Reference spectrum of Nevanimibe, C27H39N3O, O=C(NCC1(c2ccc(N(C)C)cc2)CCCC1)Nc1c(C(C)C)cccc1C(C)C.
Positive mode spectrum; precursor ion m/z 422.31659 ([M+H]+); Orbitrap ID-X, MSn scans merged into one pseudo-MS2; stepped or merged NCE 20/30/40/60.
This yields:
65.03859;9, 77.03857;3, 81.06983;5, 89.03859;6, 90.04643;14, 91.05423;20, 95.04914;3, 98.09640;10, 106.06511;9, 107.07293;7, 117.05735;4, 118.06516;32, 119.07300;7, 122.09641;6, 133.08870;5, 134.09644;100, 144.08081;3, 160.11213;9, 202.15925;21, 301.22834;3
